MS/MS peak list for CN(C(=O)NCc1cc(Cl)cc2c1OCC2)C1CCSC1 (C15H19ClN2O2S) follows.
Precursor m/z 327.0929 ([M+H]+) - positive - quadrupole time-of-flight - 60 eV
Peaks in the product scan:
[
(77.0392 0.13) "C6H5+"
(85.0114 0.10) "C4H5S+"
(87.0269 1.00) "C4H7S+"
(103.0550 0.32) "C8H7+"
(104.0625 0.12) "C8H8+"
(118.0690 0.02) "C5H12NS+"
(132.0575 0.04)
(139.0316 0.42) "C8H8Cl+"
(167.0264 0.23) "C9H8ClO+"
]
Ion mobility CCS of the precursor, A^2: 173.4
